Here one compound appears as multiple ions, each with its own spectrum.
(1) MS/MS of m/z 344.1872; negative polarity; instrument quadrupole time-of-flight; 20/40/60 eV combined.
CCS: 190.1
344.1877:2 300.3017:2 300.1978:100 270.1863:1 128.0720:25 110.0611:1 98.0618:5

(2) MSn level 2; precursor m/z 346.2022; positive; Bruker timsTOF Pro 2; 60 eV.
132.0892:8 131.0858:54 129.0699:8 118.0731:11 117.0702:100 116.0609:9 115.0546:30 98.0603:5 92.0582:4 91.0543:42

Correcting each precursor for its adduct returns 345.1945 from 344.1872 as [M-H]-; 345.1949 from 346.2022 as [M+H]+.
{"formula": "C20H27NO4", "fragments": "from the [M-H]- precursor, 300.1978 C19H26NO2-, 128.0720 C6H10NO2-, 98.0618 C5H8NO-", "smiles": "c1cccc2c1C(NC(=O)C1(C(=O)O)CCOCC1)CC(C)(C)CC2"}
